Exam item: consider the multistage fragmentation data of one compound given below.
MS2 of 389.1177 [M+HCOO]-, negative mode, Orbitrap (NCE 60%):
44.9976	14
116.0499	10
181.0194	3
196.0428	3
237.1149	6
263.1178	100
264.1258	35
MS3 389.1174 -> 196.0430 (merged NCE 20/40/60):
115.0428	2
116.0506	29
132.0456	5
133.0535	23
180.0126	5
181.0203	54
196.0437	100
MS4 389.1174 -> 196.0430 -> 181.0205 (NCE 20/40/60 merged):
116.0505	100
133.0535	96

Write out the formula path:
C19H21N2O5S- -(C10H11NO3)-> C9H10NO2S- -(CH3)-> C8H7NO2S-
Identify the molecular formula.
C18H20N2O3S
What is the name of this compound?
N-(4-ethylphenyl)-1-(methylsulfonyl)-5-indolinecarboxamide
In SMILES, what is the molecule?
c1cc2c(cc1C(=O)Nc1ccc(CC)cc1)CCN2S(C)(=O)=O
